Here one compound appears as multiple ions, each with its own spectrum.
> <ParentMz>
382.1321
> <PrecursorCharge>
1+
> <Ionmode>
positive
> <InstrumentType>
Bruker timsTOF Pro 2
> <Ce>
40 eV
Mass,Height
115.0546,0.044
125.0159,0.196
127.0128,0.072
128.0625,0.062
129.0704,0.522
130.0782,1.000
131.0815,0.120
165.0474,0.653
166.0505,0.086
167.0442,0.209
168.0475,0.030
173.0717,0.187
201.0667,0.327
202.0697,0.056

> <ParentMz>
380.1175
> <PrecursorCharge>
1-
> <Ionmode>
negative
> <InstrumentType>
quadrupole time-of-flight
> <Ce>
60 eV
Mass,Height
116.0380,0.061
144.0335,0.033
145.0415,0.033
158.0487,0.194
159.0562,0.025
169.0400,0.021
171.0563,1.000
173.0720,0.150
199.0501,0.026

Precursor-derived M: 381.1248 from 382.1321 as [M+H]+; 381.1248 from 380.1175 as [M-H]-.
1. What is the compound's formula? C21H20ClN3O2
2. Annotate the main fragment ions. from the [M-H]- precursor, 173.0720 C10H9N2O-, 171.0563 C10H7N2O-, 145.0415 C8H5N2O-, 116.0380 C7H4N2-
3. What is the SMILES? O=C(CCc1nc2ccccc2c(=O)[nH]1)NC(c1ccc(Cl)cc1)C1CC1
